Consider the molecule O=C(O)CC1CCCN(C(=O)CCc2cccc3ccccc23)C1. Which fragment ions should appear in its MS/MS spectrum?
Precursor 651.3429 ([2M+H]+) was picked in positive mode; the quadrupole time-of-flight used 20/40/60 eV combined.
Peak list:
* 126.0924|21 (C7H12NO+)
* 141.0701|6 (C11H9+)
* 144.1026|16 (C7H14NO2+)
* 183.0816|10 (C13H11O+)
* 326.1755|100 (C20H24NO3+)
Collision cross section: 239.0
